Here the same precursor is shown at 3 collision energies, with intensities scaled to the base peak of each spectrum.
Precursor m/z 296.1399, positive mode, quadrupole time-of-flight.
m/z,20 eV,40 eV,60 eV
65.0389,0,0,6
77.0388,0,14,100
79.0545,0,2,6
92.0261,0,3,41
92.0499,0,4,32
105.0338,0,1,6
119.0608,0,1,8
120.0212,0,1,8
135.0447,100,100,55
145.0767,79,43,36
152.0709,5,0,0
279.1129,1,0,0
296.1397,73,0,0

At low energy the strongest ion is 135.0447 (C8H7O2+), but at high energy 77.0388 (C6H5+) outgrows it.
- Note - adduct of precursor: [M+H]+
- Assign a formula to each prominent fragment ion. 145.0767 C9H9N2+, 135.0447 C8H7O2+, 92.0499 C6H6N+, 77.0388 C6H5+
- Proposed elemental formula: C17H17N3O2
- Can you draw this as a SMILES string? COc1ccccc1C(=O)NC(C)c1nc2ccccc2[nH]1
